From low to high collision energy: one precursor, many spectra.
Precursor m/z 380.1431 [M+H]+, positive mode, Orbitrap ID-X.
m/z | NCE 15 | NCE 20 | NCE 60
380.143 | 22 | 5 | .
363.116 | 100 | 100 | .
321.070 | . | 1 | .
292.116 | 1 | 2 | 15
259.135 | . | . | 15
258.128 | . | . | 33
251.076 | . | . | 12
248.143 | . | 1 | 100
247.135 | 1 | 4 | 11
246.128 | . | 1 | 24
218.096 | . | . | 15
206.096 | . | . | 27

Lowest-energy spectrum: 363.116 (C21H19N2O2S+) on top. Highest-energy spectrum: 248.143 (C18H18N+) on top.
{"formula": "C21H21N3O2S", "smiles": "NC1CCCN(c2c(C=C3SC(=O)NC3=O)cccc2-c2ccccc2)C1"}
